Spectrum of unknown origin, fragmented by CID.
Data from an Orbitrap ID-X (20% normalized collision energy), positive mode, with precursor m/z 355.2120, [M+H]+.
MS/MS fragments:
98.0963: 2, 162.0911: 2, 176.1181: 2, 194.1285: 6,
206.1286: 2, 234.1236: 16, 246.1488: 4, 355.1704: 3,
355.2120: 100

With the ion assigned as [M+H]+, the free molecule has mass 355.2120 - 1.0073 = 354.2047.
Of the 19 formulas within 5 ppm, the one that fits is C20H26N4O2 (-2.4 ppm, RDBE 10).
Annotated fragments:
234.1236 C12H16N3O2+, loss of C8H11N
194.1285 C10H16N3O+, loss of C10H11NO
Bond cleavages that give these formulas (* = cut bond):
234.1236 *C(=O)Cn1c(N2CCCCC2)nc(C)cc1=O
194.1285 *n1c(N2CCCCC2)nc(C)cc1=O
Solution: N-METHYL-2-[4-METHYL-6-OXO-2-(PIPERIDIN-1-YL)-1,6-DIHYDROPYRIMIDIN-1-YL]-N-(3-METHYLPHENYL)ACETAMIDE (C20H26N4O2), SMILES Cc1cccc(N(C)C(=O)Cn2c(N3CCCCC3)nc(C)cc2=O)c1.
